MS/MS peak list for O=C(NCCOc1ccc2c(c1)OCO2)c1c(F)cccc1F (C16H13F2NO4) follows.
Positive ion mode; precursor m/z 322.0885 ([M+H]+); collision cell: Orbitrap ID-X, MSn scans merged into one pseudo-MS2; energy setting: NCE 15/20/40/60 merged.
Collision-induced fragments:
**dominant [> 30 %]** 63.0228, 141.0146, 184.0568
**intermediate [5–30 %]** 113.0197
**minor [≤ 5 %]** 93.0134, 111.0240, 131.0302
